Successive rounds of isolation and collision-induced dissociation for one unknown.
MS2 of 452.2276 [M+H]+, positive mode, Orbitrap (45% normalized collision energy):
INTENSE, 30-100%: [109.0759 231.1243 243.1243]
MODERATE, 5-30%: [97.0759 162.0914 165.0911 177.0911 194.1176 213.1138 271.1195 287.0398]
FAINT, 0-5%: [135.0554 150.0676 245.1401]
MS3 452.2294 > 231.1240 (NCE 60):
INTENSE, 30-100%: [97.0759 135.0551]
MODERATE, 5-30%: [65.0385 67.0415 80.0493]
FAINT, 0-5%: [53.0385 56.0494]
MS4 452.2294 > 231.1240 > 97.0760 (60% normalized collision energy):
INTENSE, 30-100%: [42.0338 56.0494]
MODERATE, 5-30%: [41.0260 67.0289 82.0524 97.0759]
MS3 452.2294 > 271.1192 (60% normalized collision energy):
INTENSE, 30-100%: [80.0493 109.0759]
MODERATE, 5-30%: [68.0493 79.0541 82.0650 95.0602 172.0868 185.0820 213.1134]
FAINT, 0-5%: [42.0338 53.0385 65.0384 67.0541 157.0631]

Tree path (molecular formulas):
C24H30N5O4+ -(C12H15NO3)-> C12H15N4O+ -(C7H6N2O)-> C5H9N2+
C24H30N5O4+ -(C10H15NO2)-> C14H15N4O2+
Top-ranked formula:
C24H29N5O4
Translate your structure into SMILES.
n1(-c2nc3c(c(=O)n2CC(=O)NCCc2ccc(OC)c(OC)c2)CCC3)nc(C)cc1C
